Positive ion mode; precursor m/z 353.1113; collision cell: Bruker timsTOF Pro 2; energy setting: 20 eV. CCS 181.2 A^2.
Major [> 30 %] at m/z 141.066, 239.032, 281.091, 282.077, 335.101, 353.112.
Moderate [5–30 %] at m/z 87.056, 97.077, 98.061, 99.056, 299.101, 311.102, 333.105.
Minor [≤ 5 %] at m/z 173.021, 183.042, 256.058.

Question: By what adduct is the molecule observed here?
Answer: [M+H]+
Question: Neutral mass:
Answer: 352.1035
Question: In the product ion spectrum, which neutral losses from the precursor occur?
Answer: H2O (water) to 335.101
Question: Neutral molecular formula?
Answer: C17H15F3N2O3
Question: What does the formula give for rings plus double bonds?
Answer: 10
Question: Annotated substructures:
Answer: amide; lactam; benzene ring; furan; trifluoromethyl
Question: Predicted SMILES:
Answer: C1CNC(=O)CCN1C(=O)c1ccc(-c2cccc(C(F)(F)F)c2)o1
